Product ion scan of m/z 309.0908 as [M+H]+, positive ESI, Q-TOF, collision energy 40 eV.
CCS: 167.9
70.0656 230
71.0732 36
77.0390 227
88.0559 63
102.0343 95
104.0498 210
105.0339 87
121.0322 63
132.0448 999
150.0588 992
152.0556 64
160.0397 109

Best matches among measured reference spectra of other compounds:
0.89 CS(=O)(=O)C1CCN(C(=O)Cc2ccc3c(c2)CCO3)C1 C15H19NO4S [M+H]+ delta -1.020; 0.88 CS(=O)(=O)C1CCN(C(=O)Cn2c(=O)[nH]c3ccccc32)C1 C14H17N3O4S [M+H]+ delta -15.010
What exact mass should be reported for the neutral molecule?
308.0831
Top-ranked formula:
C14H16N2O4S
Q: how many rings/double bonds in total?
8
Q: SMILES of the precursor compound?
CS(=O)(=O)C1CCN(C(=O)Cc2noc3ccccc23)C1
Known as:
2-(1,2-benzoxazol-3-yl)-1-(3-methanesulfonylpyrrolidin-1-yl)ethan-1-one
